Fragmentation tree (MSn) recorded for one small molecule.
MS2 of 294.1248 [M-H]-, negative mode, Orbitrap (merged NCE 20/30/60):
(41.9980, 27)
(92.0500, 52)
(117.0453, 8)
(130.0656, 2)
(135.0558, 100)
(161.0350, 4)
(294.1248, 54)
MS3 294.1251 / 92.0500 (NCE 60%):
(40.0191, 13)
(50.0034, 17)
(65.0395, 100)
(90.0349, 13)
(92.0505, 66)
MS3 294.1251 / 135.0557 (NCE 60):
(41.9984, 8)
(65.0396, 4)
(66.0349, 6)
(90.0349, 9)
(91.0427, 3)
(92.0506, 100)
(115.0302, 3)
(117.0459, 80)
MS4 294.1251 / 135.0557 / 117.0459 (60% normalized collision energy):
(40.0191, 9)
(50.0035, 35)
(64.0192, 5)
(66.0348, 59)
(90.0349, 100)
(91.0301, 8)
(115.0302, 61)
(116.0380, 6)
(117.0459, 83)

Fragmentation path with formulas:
C17H16N3O2-, minus C11H10N2O2 gives C6H6N-
C17H16N3O2-, minus C10H9NO gives C7H7N2O-, minus H2O gives C7H5N2-
What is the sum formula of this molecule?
C17H17N3O2
Enter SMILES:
NC(=O)c1ccc(NC(=O)N2CCc3ccccc3C2)cc1
